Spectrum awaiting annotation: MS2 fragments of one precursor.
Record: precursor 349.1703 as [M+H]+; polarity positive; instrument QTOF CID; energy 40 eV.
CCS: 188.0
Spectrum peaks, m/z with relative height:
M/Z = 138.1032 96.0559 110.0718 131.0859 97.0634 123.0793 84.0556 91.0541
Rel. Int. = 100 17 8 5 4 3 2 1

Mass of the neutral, [M+H]+ basis: 349.1703 - 1.0073 = 348.1630 Da
For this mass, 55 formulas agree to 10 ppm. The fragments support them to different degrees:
C10H24N10S2 +1.0 ppm, 100%
C12H19F3N8O -1.1 ppm, 100%
C22H21FN2O -2.2 ppm, 100%
C15H18F2N8 +2.2 ppm, 100%
C17H24N4O2S +2.9 ppm, 100%
The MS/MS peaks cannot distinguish C17H24N4O2S from C10H24N10S2. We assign C17H24N4O2S (+2.9 ppm error, RDBE 8).
Product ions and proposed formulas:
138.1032 C7H12N3+, loss of C10H13NO2S
131.0859 C10H11+, loss of C7H14N4O2S
96.0559 C4H6N3+, loss of C13H19NO2S
Pieces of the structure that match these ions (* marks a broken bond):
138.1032 *C(c1nnc(C)[nH]1)C(C)C
131.0859 *c1ccc2c(c1)CCCC2
96.0559 *C(*)c1nnc(C)[nH]1
Confirmed: Cc1nnc(C(NS(=O)(=O)c2ccc3c(c2)CCCC3)C(C)C)[nH]1 (C17H24N4O2S).
